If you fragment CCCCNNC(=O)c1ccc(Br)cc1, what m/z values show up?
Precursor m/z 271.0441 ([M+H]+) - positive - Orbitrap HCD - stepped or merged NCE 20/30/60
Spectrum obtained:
<5%	45.0447 [CH5N2+] 91.0414 [C6H5N+] 94.0412 169.9603 [C6H5BrN+] 196.9713 [C7H6BrN2+]
5-30%	41.0386 [C3H5+] 57.0698 [C4H9+] 59.0240 [CH3N2O+] 172.9598 182.9443 [C7H4BrO+]
>30%	214.9818 [C7H8BrN2O+] 271.0447 [C11H16BrN2O+]
